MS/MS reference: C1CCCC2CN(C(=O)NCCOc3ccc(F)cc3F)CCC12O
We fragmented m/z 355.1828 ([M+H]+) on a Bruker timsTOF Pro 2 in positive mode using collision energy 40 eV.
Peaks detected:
(77.0394 3)
(79.0554 9)
(93.0709 19)
(99.0560 7) C4H7N2O+
(107.0866 9)
(109.1021 27) C8H13+
(119.0864 17)
(121.1022 16)
(122.0977 58)
(135.0814 4)
(136.0764 12)
(136.1131 14)
(138.1284 100) C9H16N+
(146.0976 4)
(164.1081 34)
(207.1503 5)
Ion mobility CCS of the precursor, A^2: 183.3
